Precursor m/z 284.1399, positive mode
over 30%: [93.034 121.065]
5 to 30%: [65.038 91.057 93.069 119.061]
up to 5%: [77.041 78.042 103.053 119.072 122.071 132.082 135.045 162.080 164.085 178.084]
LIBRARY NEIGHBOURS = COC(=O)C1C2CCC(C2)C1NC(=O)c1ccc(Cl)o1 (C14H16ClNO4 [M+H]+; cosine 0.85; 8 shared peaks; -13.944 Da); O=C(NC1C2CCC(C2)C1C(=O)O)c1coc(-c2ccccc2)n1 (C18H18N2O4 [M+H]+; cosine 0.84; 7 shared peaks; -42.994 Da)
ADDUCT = [M+H-H2O]+
FORMULA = C16H19N3O3
FRAGMENTS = 121.065 C8H9O+; 93.069 C7H9+; 93.034 C6H5O+
SMILES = O=C(NC1C2CCC(C2)C1C(=O)O)c1ccnc(C2CC2)n1
INSTRUMENT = Bruker timsTOF Pro 2
COLLISION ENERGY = 40 eV
CCS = 167.5
